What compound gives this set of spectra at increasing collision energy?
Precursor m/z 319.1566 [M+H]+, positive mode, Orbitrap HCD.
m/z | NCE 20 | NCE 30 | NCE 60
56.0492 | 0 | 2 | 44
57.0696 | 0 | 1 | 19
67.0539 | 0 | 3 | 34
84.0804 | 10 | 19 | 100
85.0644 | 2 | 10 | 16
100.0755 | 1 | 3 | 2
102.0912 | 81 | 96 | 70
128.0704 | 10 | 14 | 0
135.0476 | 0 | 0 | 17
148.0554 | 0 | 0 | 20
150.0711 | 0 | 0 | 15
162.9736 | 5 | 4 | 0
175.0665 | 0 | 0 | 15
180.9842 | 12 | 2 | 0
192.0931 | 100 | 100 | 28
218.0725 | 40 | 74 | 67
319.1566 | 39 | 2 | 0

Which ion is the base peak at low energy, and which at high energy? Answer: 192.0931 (C10H11FN3+) and 84.0804 (C5H10N+), respectively.
1. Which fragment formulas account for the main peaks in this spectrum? 218.0725 C11H9FN3O+; 192.0931 C10H11FN3+; 175.0665 C10H8FN2+; 128.0704 C6H10NO2+; 102.0912 C5H12NO+; 85.0644 C5H9O+; 84.0804 C5H10N+; 67.0539 C5H7+
2. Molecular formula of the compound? C16H19FN4O2
3. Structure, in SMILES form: Cn1nc(NC(=O)N2CCCC2CO)cc1-c1ccc(F)cc1
